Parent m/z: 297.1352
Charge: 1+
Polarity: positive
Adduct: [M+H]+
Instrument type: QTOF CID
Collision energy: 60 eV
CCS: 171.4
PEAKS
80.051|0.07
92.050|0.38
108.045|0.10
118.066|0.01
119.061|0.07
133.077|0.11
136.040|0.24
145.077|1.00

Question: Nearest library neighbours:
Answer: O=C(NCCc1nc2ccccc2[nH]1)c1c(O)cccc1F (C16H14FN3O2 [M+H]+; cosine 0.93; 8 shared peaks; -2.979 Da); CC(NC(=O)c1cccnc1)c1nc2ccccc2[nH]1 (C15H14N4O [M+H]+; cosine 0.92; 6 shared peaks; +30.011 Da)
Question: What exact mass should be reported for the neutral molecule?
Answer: 296.1273
Question: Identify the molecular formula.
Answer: C16H16N4O2
Question: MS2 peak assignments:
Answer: 145.077 C9H9N2+; 136.040 C7H6NO2+; 133.077 C8H9N2+; 108.045 C6H6NO+; 92.050 C6H6N+
Question: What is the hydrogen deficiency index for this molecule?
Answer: 11
Question: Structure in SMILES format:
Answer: Cc1ccc(C(=O)NCCc2nc3ccccc3[nH]2)c(=O)[nH]1
